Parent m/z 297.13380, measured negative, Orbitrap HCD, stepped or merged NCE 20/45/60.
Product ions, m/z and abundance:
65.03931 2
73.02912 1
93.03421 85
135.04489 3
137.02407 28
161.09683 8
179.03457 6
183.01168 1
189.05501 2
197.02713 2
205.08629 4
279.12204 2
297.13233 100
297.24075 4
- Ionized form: [M-H]-
- What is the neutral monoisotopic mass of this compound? 298.1416
- Base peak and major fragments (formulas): 205.08629 C12H13O3-, 179.03457 C9H7O4-, 161.09683 C11H13O-, 137.02407 C7H5O3-, 93.03421 C6H5O-
- What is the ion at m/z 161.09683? C11H13O-
- State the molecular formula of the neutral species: C15H22O6
- Number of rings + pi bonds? 5
- Key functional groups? carboxylic acid, phenol, alcohol, benzene ring
- Report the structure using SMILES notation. CC(O)(CO)CCCC(C)(O)c1ccc(C(=O)O)cc1O
- Identify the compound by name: 3-hydroxy-4-(2,6,7-trihydroxy-6-methylheptan-2-yl)benzoic acid
